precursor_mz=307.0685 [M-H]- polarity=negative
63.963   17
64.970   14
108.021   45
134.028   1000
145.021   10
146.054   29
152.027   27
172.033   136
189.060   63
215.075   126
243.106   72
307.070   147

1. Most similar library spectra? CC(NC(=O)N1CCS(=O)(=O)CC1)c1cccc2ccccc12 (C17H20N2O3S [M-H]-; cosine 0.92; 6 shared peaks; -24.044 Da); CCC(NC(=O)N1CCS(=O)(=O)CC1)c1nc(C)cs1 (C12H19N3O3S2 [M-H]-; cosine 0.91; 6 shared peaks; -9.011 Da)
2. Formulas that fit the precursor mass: C8H8F4N8O (+0.2 ppm), C10H14F2N4O3S (+1.0 ppm), C13H19ClFO3P (+4.3 ppm), C10H14F6N2S (-7.8 ppm); 71 CHNOPSFCl formulas within 10 ppm
3. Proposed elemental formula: C10H14F2N4O3S
4. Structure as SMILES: O=C(Nc1cnn(CC(F)F)c1)N1CCS(=O)(=O)CC1
5. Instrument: Bruker timsTOF Pro 2
6. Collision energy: 20 eV
7. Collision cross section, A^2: 167.8
